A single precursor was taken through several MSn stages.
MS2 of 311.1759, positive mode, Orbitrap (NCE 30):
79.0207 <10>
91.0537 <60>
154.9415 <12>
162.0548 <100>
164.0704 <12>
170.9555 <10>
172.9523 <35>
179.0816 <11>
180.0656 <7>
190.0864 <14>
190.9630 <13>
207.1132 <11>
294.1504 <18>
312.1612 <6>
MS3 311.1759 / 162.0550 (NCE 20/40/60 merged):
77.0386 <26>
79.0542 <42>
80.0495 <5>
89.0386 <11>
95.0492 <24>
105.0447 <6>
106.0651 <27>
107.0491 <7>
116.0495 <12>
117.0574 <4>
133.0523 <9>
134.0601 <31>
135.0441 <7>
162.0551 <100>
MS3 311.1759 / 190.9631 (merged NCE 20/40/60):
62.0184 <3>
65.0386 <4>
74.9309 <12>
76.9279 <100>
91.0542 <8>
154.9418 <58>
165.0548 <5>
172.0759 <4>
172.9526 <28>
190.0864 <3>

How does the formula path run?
C19H23N2O2+, minus C10H15N gives C9H8NO2+
What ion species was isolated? [M+H-H2O]+. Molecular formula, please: C19H24N2O3. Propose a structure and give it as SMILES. c1(C(N)=O)cc(C(O)CNC(C)CCc2ccccc2)ccc1O. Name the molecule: labetalol.
